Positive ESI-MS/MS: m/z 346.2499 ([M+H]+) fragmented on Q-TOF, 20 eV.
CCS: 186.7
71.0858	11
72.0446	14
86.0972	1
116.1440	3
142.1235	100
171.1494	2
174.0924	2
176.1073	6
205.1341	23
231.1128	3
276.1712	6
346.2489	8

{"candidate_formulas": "C19H36ClNO2 (-2.4 ppm), C20H31N3O2 (+2.9 ppm), C18H30F3N3 (+10.0 ppm); 14 CHNOPSFCl formulas within 10 ppm", "formula": "C20H31N3O2", "smiles": "CCC(CC)N(CC)C(=O)NCC1CC(=O)N(C)C1c1ccccc1"}
